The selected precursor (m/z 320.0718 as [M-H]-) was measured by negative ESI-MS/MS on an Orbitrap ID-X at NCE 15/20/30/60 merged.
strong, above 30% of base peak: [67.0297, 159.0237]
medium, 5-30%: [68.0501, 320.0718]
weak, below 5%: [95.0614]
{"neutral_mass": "321.0783", "precursor_ion": "C14H14N3O4S-", "fragments": "159.0237 C5H7N2O2S-, 67.0297 C3H3N2-", "formula": "C14H15N3O4S", "rdbe": "9", "groups": "carboxylic acid, aniline nitrogen, sulfonamide, benzene ring, pyrazole", "smiles": "CCn1nccc1S(=O)(=O)N1c2ccccc2CC1C(=O)O"}
